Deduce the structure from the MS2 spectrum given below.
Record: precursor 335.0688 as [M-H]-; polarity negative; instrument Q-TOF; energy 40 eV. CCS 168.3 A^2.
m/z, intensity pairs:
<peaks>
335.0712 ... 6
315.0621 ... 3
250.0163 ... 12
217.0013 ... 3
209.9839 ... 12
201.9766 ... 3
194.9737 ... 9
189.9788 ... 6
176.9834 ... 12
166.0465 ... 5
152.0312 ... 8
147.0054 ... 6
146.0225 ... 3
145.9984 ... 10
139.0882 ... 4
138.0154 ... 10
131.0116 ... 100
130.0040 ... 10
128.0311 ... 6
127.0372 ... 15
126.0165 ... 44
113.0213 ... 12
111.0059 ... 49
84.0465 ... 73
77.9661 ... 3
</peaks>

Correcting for [M-H]-, the parent compound comes out at 335.0688 + 1.0073 = 336.0761 Da.
Accurate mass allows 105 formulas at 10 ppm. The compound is C13H15F3N2O3S (+1.6 ppm, 6 rings plus double bonds).
MS2 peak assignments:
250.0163 C9H7F3NO2S-, loss of C4H7NO
209.9839 C6H3F3NO2S-, loss of C7H11NO
194.9737 C6H2F3O2S-, loss of C7H12N2O
139.0882 C7H11N2O-, loss of C6H3F3O2S
131.0116 C6H2F3-, loss of C7H12N2O3S
130.0040 C6HF3-, loss of C7H13N2O3S
113.0213 C6H3F2-, loss of C7H11FN2O3S
84.0465 C4H6NO-, loss of C9H8F3NO2S
Possible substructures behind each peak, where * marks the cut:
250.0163 *CC(C)NS(=O)(=O)c1cc(F)c(F)cc1F
209.9839 *NS(=O)(=O)c1cc(F)c(F)cc1F
194.9737 *S(=O)(=O)c1cc(F)c(F)cc1F
139.0882 *NC(C)CN1CCCC1=O
Best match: C1CCN(CC(C)NS(=O)(=O)c2cc(F)c(F)cc2F)C1=O [C13H15F3N2O3S]
